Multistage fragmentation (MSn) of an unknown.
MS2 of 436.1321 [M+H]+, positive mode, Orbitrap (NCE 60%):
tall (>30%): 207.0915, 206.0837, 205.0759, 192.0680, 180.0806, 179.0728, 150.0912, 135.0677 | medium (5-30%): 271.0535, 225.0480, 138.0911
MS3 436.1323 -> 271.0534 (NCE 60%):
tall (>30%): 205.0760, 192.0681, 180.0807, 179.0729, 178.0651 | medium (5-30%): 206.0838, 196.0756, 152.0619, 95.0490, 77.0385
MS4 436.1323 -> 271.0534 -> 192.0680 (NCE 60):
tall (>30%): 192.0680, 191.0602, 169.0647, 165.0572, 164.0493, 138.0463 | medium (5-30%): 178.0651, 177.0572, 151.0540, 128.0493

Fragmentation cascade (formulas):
C23H22N3O4S+ -(C9H11NO2)-> C14H11N2O2S+ -(CH3O2S)-> C13H8N2+
Formula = C23H21N3O4S
Smiles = S1(=O)(=O)c2ccccc2C(c2ccccc2)=NN1CC(=O)Nc1cc(C)ccc1OC
